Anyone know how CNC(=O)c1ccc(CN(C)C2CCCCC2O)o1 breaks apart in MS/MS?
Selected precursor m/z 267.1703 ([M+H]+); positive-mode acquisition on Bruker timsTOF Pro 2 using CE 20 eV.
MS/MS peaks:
110.061(8) <C6H8NO+>, 138.055(100) <C7H8NO2+>, 249.161(6) <C14H21N2O2+>, 267.171(20) <C14H23N2O3+>
CCS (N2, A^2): 158.3
